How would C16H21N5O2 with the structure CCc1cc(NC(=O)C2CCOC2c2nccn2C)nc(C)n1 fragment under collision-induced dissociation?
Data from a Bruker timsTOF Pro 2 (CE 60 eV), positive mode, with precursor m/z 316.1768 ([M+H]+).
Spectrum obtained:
80.050 43 C5H6N+
83.060 36 C4H7N2+
97.029 71 C5H5O2+
109.040 51 C5H5N2O+
111.056 73 C5H7N2O+
121.076 100 C7H9N2+
133.076 65 C8H9N2+
164.083 50 C8H10N3O+
